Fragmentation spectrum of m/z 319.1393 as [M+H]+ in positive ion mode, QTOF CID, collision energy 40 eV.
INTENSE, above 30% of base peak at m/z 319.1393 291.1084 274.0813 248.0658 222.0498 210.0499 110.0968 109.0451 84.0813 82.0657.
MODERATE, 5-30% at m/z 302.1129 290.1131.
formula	C16H19FN4S
smiles	Fc1ccc(Cc2nnc(N3CCC4CCC(C3)N4)s2)cc1
name	3-{5-[(4-fluorophenyl)methyl]-1,3,4-thiadiazol-2-yl}-3,9-diazabicyclo[4.2.1]nonane
